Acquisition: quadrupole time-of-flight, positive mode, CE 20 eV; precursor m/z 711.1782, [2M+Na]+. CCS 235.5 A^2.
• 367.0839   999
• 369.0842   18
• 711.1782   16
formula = C16H16N4O3S
